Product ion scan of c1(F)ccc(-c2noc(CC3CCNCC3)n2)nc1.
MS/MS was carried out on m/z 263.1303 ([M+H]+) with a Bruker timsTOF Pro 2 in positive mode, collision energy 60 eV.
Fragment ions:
67.043 3 C4H5N+
75.011 4
76.019 15
77.039 2
80.050 27
81.058 4
82.066 100 C5H8N+
83.050 5
96.025 96 C5H3FN+
96.082 2 C6H10N+
123.036 10
138.047 11 C6H5FN3+
CCS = 157.6
